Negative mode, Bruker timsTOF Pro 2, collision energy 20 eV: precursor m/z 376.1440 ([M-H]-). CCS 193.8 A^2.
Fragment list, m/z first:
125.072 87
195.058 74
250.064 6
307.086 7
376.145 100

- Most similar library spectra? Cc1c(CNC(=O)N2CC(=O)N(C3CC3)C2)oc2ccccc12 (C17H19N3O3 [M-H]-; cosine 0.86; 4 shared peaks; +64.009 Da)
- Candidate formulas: C19H24ClN3O3 (+1.7 ppm), C11H29FN5O2PS2 (+7.5 ppm), C14H22ClF2N7O (-7.9 ppm), C12H29FN3O5PS (-9.8 ppm); 95 CHNOPSFCl formulas within 10 ppm
- Assigned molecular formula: C19H24ClN3O3
- SMILES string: O=C(NCC1(c2cccc(Cl)c2)CCOCC1)N1CC(=O)N(C2CC2)C1
- Can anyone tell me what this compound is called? N-{[4-(3-chlorophenyl)oxan-4-yl]methyl}-3-cyclopropyl-4-oxoimidazolidine-1-carboxamide
